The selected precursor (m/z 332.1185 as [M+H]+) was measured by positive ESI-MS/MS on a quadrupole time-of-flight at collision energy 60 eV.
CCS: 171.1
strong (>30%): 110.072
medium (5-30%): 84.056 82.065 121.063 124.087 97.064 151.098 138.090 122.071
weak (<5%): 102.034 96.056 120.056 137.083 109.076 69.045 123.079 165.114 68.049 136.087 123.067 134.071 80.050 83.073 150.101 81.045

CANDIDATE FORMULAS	C15H17N5O2S (+2.8 ppm), C9H19F2N5O4S (-4.1 ppm), C12H18F5N3S (-8.9 ppm); 59 CHNOPSFCl formulas within 10 ppm
FORMULA	C15H17N5O2S
FRAGMENTS	151.098 C7H11N4+; 124.087 C6H10N3+; 122.071 C6H8N3+; 110.072 C5H8N3+; 102.034 C7H4N+; 96.056 C4H6N3+; 84.056 C3H6N3+; 82.065 C5H8N+
SMILES	Cc1nc(C2CCN(S(=O)(=O)c3ccccc3C#N)CC2)n[nH]1
